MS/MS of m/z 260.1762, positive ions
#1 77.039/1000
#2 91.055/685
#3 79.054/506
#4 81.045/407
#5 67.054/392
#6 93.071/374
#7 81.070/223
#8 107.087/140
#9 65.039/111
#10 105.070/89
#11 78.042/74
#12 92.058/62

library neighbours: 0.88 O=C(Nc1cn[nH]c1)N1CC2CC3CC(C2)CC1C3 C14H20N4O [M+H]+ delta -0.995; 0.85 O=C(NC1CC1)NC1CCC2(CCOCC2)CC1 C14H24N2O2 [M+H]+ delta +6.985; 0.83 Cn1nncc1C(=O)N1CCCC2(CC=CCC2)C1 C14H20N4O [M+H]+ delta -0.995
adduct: [M+H]+
candidate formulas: C15H21N3O (+1.8 ppm), C14H26ClNO (-5.3 ppm), C8H18FN9 (+7.7 ppm); 6 CHNOPSFCl formulas within 10 ppm
formula: C15H21N3O
fragments: 91.055 C7H7+; 81.045 C4H5N2+; 79.054 C6H7+; 77.039 C6H5+; 67.054 C5H7+
groups: amide; pyrazole
smiles: O=C(Cn1cccn1)NC1CC2CC1C1CCCC21
instrument: Bruker timsTOF Pro 2
collision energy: 60 eV
ccs: 167.0
